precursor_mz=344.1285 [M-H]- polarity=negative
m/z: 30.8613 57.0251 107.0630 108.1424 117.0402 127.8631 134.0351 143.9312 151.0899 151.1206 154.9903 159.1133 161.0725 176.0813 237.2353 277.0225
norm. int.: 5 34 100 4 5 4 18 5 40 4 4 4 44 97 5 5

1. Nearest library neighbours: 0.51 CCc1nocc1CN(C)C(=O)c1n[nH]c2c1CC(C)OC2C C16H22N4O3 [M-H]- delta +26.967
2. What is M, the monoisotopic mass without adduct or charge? 345.1356
3. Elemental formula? C17H20ClN5O
4. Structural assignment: O=C(N1CCCC(c2nnn[nH]2)C1)C1(Cc2ccccc2Cl)CC1
5. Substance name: 1-{1-[(2-chlorophenyl)methyl]cyclopropanecarbonyl}-3-(1H-1,2,3,4-tetrazol-5-yl)piperidine
6. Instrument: Bruker timsTOF Pro 2
7. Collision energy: 60 eV
8. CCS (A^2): 182.8
